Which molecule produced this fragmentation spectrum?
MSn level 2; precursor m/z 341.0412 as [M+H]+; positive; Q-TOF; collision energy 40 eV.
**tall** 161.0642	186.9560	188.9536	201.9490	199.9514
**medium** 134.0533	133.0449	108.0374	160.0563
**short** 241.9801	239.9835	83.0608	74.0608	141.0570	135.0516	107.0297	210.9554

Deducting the [M+H]+ adduct from the precursor gives 341.0412 - 1.0073 = 340.0339 Da.
The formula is C13H14BrFN4O (+1.2 ppm, RDBE 8).
Peak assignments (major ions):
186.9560 C7H5BrF+, loss of C6H10N4O
108.0374 C7H5F+, loss of C6H10BrN4O
74.0608 C3H8NO+, loss of C10H7BrFN3
Likely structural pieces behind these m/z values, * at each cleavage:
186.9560 *Cc1cc(Br)ccc1F
108.0374 *Cc1cc(*)ccc1F
74.0608 *N(C)C(C)=O
The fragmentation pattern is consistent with CC(=O)N(C)Cc1cn(Cc2cc(Br)ccc2F)nn1, formula C13H14BrFN4O.
